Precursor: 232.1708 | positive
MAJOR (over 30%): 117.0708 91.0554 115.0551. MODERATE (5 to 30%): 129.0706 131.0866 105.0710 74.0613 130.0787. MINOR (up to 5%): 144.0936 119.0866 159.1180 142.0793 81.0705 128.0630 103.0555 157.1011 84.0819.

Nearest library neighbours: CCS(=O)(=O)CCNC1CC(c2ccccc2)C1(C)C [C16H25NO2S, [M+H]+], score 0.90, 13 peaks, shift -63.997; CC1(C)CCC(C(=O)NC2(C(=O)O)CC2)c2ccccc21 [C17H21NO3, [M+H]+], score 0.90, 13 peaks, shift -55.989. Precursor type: [M+H-H2O]+. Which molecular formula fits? C15H23NO2. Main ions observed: 131.0866 C10H11+, 129.0706 C10H9+, 117.0708 C9H9+, 115.0551 C9H7+, 91.0554 C7H7+. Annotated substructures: amide, alcohol, benzene ring. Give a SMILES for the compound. CCC(=O)NCC(C)(Cc1ccccc1)C(C)O. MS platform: Bruker timsTOF Pro 2. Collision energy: 40 eV. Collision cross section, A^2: 153.6.
